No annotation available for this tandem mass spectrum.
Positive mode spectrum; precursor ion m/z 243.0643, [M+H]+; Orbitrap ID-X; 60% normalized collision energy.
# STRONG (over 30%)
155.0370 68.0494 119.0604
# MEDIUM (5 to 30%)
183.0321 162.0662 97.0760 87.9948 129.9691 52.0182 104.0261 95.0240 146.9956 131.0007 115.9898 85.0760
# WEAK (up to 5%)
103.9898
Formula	C9H11ClN4O2
Class	Pyrimidines and pyrimidine derivatives
Name	Tipiracil
Smiles	N=C1CCCN1Cc1nc(O)nc(O)c1Cl
